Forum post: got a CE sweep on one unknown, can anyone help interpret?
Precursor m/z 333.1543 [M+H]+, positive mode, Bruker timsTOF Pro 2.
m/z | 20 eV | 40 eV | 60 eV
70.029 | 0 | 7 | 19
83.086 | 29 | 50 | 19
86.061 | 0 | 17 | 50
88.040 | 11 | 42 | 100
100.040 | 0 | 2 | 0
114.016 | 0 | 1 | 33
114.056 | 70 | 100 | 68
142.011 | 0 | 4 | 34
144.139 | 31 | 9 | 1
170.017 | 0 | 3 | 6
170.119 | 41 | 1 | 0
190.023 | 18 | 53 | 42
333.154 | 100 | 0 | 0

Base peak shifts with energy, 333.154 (C14H20F3N4O2+) first, then 88.040 (C3H6NO2+) at the top of the ramp.
Q: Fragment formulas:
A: 190.023 C6H3F3N3O+, 170.119 C9H16NO2+, 144.139 C8H18NO+, 114.056 C5H8NO2+, 88.040 C3H6NO2+, 86.061 C4H8NO+, 83.086 C6H11+, 70.029 C3H4NO+
Q: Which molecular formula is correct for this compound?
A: C14H19F3N4O2
Q: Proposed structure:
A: CC(C)CC1COCCN1C(=O)Nc1ccc(C(F)(F)F)nn1
